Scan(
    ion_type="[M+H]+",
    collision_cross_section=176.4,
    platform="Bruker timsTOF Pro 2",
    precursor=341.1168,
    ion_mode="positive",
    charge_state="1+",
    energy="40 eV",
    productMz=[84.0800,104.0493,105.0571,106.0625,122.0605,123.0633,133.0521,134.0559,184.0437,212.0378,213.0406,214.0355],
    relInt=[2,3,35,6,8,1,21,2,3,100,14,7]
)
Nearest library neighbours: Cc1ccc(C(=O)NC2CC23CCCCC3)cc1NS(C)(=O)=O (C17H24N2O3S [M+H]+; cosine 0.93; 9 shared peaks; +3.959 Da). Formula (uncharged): C15H20N2O5S. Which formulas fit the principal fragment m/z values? 212.0378 C9H10NO3S+; 133.0521 C8H7NO+; 105.0571 C7H7N+. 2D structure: Cc1ccc(C(=O)N2CCCC(C(=O)O)C2)cc1NS(C)(=O)=O.
